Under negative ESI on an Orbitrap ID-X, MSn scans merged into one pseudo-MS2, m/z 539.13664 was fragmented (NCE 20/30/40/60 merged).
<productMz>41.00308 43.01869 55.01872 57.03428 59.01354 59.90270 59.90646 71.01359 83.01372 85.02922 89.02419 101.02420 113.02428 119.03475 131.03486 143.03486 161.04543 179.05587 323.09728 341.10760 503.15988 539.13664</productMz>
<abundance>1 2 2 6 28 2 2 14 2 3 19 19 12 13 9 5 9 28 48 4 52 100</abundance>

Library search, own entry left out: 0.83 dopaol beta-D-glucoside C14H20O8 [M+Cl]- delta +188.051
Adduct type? [M+Cl]-
Formula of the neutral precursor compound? C18H32O16
Formula, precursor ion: C18H32ClO16-
Which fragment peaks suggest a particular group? 113.02428 = hexuronic-acid or hexose ring fragment; 59.01354 = acetate or sugar cross-ring ion
Proposed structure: OCC1OC(OC2C(O)C(CO)OC2(CO)OC2OC(CO)C(O)C(O)C2O)C(O)C(O)C1O
Exam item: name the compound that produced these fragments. Melezitose
